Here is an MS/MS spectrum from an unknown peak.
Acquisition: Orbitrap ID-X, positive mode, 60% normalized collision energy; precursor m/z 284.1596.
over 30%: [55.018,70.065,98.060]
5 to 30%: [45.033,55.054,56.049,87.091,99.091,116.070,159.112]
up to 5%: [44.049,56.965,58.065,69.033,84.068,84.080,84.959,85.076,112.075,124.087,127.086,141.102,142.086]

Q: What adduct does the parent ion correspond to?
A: [M+H]+
Q: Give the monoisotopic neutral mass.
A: 283.1532
Q: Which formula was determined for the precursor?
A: C13H22N3O4+
Q: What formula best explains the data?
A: C13H21N3O4
Q: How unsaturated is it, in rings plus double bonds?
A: 5
Q: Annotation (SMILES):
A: COCC(=O)N1CCN(C(=O)C2CCCC(=O)N2)CC1
